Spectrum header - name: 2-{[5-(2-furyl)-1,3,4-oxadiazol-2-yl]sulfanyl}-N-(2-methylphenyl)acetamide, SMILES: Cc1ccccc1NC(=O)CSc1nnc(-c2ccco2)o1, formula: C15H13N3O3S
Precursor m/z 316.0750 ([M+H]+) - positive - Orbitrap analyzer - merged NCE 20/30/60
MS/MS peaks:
65.038:8%,
93.021:8%,
93.033:7%,
94.065:8% C6H8N+,
95.013:84%,
118.065:13% C8H8N+,
120.081:7% C8H10N+,
127.033:7%,
131.061:14%,
133.076:11%,
146.060:14% C9H8NO+,
149.034:100%,
155.027:11% C6H7N2OS+,
177.048:14%,
209.001:22% C8H5N2O3S+,
210.102:9%,
238.097:11%,
248.048:7% C11H10N3O2S+,
298.064:13% C15H12N3O2S+,
316.075:68% C15H14N3O3S+
